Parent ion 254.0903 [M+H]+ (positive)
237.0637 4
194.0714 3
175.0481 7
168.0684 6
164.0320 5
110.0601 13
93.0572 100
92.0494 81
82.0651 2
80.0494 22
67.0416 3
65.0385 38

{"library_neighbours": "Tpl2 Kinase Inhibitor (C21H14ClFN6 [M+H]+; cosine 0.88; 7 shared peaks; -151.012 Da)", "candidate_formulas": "C7H16N3O5P (+1.1 ppm), C12H10F3N3 (+1.3 ppm), C7H8FN9O (-2.2 ppm), C9H11F4N3O (-3.2 ppm), C9H12ClN7 (-4.9 ppm); 8 CHNOPSFCl formulas within 5 ppm", "formula": "C12H10F3N3", "fragments": "175.0481 C7H6F3N2+; 168.0684 C11H8N2+; 93.0572 C6H7N+; 92.0494 C6H6N+; 80.0494 C5H6N+", "groups": "pyridine; trifluoromethyl", "smiles": "FC(F)(F)c1ccnc(NCc2cccnc2)c1", "instrument": "Orbitrap ID-X", "collision_energy": "NCE 60"}
